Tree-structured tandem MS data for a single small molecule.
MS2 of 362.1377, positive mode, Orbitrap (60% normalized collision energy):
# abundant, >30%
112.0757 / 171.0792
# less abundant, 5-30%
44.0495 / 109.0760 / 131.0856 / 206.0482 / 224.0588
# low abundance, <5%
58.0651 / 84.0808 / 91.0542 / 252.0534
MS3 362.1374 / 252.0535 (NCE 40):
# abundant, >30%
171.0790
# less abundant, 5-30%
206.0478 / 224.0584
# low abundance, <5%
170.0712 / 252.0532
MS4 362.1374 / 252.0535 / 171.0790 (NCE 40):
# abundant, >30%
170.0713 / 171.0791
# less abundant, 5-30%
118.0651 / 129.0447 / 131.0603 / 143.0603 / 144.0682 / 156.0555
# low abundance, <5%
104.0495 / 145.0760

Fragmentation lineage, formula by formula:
C17H21ClN5O2+, minus C6H10N2 gives C11H11ClN3O2+, minus CH2ClO2 gives C10H9N3+
Name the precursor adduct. [M+H]+
What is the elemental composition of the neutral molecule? C17H20ClN5O2
Annotated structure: Cc1cc(C)n(-c2ccc(Cl)c(C(=O)NC3CCN(C)C(=O)C3)n2)n1
